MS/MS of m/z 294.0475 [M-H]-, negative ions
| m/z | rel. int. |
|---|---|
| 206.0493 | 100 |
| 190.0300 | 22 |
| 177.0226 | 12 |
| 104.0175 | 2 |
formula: C13H14ClN3OS
fragments: 206.0493 C10H9ClN3-; 177.0226 C9H6ClN2-
smiles: CSCC(=O)NCc1nc(-c2ccc(Cl)cc2)c[nH]1
instrument: Bruker timsTOF Pro 2
collision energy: 40 eV
ccs: 181.1
